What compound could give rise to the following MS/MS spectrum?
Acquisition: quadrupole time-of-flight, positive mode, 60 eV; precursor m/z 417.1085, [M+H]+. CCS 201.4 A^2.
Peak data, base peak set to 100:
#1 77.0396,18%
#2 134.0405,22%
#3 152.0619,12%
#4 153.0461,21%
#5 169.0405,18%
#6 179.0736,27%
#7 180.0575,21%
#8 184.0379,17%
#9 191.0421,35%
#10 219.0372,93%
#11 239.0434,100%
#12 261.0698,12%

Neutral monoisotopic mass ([M+H]+): 417.1085 - 1.0073 = 416.1012 Da
Accurate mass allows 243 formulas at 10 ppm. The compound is C19H12F4N6O (+0.8 ppm, 15 rings plus double bonds).
Explained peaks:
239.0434 C11H6F3N2O+, loss of C8H7FN4
219.0372 C11H5F2N2O+, loss of C8H8F2N4
169.0405 C10H5N2O+, loss of C9H8F4N4
These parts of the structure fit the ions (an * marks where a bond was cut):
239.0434 *C(=O)c1cnn(-c2ccccc2)c1C(F)(F)F
169.0405 *C(=O)c1cnn(-c2ccccc2)c1*
The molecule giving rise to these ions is O=C(Nc1ccc(-c2nc[nH]n2)cc1F)c1cnn(-c2ccccc2)c1C(F)(F)F (C19H12F4N6O).
